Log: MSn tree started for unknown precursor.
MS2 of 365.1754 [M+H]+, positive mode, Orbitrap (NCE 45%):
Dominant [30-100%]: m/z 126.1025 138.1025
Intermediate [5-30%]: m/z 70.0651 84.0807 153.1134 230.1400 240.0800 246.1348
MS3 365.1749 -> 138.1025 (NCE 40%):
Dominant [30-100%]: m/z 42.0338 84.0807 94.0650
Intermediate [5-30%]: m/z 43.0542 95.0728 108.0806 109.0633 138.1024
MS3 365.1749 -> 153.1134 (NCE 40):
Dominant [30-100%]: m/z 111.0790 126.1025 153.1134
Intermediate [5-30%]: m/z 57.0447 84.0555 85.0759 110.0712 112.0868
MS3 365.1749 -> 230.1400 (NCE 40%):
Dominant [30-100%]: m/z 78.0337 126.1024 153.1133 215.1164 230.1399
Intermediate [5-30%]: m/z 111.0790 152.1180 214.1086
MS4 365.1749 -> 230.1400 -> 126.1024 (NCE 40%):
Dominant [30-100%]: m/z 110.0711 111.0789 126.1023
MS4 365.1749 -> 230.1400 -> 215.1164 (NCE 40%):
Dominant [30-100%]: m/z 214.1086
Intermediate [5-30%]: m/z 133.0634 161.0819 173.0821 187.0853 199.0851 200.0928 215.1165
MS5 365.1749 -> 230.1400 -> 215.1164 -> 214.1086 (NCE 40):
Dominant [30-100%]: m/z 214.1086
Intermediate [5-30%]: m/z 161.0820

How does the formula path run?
C16H25N6O2S+ -(C9H13N3O2S)-> C7H12N3+
C16H25N6O2S+ -(C9H12N2O2S)-> C7H13N4+
C16H25N6O2S+ -(C4H9NO2S)-> C12H16N5+ -(C6H4N2)-> C6H12N3+
C16H25N6O2S+ -(C4H9NO2S)-> C12H16N5+ -(CH3)-> C11H13N5+ -(H)-> C11H12N5+
FORMULA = C16H24N6O2S
SMILES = CC(C)c1nnc(CNc2ccc(S(=O)(=O)N3CCCC3)cn2)n1C
